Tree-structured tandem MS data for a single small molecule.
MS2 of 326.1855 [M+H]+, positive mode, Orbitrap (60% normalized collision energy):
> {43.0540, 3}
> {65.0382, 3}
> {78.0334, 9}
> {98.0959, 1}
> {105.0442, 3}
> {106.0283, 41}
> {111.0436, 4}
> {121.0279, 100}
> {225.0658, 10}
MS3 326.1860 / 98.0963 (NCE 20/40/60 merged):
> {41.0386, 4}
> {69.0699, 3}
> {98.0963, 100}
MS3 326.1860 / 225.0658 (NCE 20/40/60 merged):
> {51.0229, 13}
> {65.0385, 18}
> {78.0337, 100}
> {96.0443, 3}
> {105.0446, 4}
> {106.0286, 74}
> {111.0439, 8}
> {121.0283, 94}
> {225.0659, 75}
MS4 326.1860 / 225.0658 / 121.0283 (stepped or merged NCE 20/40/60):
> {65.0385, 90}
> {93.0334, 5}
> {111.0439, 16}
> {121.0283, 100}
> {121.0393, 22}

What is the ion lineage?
C19H24N3O2+, minus C13H12N2O2 gives C6H12N+
C19H24N3O2+, minus C6H15N gives C13H9N2O2+
FORMULA: C19H23N3O2
SMILES: CCCN(CCC)C(=O)c1ccc(NC(=O)c2ccncc2)cc1
